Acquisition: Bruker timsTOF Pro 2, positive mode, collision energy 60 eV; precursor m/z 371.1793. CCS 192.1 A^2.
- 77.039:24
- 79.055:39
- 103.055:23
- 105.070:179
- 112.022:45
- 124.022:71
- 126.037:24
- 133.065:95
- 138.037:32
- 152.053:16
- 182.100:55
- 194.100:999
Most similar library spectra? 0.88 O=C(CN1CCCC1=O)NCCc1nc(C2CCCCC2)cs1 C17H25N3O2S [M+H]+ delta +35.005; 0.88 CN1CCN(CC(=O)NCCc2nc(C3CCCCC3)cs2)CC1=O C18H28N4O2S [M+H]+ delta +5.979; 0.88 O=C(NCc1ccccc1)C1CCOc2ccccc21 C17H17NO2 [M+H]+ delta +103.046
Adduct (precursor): [M+H]+
Formula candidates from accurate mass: C21H26N2O2S (+1.4 ppm), C14H29ClFN4O2P (+5.3 ppm), C17H26N2O7 (-5.3 ppm); 77 CHNOPSFCl formulas within 10 ppm
What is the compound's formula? C21H26N2O2S
functional_groups: amide; benzene ring; thiazole
In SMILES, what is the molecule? O=C(NCCc1nc(C2CCCCC2)cs1)C1CCOc2ccccc21
